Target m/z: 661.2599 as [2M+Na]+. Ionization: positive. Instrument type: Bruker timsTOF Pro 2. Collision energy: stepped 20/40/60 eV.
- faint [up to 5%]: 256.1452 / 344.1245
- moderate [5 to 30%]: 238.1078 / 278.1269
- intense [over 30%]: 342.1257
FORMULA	C16H21N3O2S
FRAGMENTS	278.1269 C15H17N3NaO+
GROUPS	amide, benzene ring, pyrazole
SMILES	CN(C(=O)c1cn(-c2ccccc2)nc1C)C(C)CS(C)=O
NAME	N-(1-methanesulfinylpropan-2-yl)-N,3-dimethyl-1-phenyl-1H-pyrazole-4-carboxamide
